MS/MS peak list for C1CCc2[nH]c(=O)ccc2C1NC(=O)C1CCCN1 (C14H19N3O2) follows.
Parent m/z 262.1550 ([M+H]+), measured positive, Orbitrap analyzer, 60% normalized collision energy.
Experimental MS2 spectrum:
148.0754 100
70.0648 72
120.0805 45
103.0539 17
133.0519 11
130.0649 10
93.0696 8
72.0441 5
